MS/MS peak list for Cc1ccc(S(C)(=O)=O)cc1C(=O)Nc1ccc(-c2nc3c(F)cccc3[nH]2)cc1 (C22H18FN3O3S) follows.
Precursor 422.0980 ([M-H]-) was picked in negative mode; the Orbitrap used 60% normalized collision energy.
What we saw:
strong (>30%): 78.985 [CH3O2S-] 225.070 252.057 [C14H7FN3O-]
medium (5-30%): 63.962 [O2S-] 209.052 [C13H6FN2-] 226.078 [C13H9FN3-] 300.106 343.112 [C21H14FN3O-]
